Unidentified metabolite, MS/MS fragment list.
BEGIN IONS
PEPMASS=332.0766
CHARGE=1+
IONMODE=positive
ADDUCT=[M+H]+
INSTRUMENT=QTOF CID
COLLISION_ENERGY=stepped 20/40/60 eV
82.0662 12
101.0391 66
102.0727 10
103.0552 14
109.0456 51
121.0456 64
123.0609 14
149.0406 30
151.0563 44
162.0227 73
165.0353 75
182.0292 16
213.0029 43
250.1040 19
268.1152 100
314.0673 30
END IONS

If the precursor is [M+H]+, then M = 332.0766 - 1.0073 = 331.0693 Da.
formula_candidates=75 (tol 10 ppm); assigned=C14H15F2NO4S; error=+1.0 ppm; rdbe=7
Fragments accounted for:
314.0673 C14H14F2NO3S+, loss of water (H2O)
182.0292 C5H9FNO3S+, loss of C9H7FO
123.0609 C8H8F+, loss of C6H8FNO4S
103.0552 C5H8FO+, loss of C9H8FNO3S
102.0727 C5H9FN+, loss of C9H7FO4S
101.0391 C8H5+, loss of C6H11F2NO4S
82.0662 C5H8N+, loss of C9H8F2O4S
Parts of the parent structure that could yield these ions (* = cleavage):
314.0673 *CC1CC(F)CN1S(=O)(=O)c1oc2ccc(F)cc2c1C
182.0292 *S(=O)(=O)N1CC(F)CC1CO
103.0552 *CC(F)CC(*)CO
102.0727 *CC1CC(F)CN1*
Confirmed: Cc1c(S(=O)(=O)N2CC(F)CC2CO)oc2ccc(F)cc12 (C14H15F2NO4S).
